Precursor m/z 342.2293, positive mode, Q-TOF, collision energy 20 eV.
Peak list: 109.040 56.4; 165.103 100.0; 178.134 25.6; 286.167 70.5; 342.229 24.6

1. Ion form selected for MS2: [M+H]+
2. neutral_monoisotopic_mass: 341.2216
3. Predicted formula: C19H27N5O
4. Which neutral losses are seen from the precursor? C4H8 (butene) to 286.167
5. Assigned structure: Cc1c(C(=O)N2CCN(Cc3ccncc3)CC2)cnn1C(C)(C)C
